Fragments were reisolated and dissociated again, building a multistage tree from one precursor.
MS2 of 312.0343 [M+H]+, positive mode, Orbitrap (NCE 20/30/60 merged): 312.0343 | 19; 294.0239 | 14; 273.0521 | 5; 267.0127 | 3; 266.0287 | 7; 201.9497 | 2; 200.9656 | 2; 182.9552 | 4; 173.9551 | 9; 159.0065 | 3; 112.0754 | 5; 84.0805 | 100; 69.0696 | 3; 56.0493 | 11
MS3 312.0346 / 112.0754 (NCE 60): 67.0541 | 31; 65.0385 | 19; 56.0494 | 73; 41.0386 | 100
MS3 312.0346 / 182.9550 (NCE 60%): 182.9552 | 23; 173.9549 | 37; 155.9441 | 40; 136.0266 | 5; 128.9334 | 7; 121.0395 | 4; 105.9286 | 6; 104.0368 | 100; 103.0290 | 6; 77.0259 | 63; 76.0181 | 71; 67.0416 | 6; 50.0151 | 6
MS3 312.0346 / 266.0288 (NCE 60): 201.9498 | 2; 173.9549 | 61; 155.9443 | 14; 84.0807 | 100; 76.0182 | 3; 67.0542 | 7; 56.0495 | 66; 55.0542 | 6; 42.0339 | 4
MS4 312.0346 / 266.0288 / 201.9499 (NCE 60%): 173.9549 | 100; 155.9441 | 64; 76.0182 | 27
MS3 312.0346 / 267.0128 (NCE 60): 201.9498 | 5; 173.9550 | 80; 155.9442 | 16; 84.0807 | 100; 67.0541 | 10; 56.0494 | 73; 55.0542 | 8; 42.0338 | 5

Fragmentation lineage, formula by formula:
C12H15BrN3O2+, minus C6H5BrN2O gives C6H10NO+
C12H15BrN3O2+, minus C6H11NO2 gives C6H4BrN2+
C12H15BrN3O2+, minus CH2O2 gives C11H13BrN3+
C12H15BrN3O2+, minus CH3NO gives C11H12BrN2O+
Which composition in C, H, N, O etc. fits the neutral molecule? C12H14BrN3O2
Annotation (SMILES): O=C(NC1CCCCNC1=O)c1ccc(Br)cn1
